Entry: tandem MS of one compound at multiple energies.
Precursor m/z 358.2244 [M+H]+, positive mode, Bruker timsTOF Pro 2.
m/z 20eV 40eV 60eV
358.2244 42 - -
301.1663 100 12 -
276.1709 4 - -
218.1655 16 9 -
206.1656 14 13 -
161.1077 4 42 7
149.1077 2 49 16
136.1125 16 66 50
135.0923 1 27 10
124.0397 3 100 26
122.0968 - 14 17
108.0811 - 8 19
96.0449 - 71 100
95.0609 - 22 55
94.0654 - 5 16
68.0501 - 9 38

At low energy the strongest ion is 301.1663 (C16H21N4O2+), but at high energy 96.0449 (C5H6NO+) outgrows it.
What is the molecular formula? C19H27N5O2
Can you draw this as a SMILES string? o1c(C)nc(C)c1C(=O)NCC1CCCN(C2CC2)C1c1ccnn1C
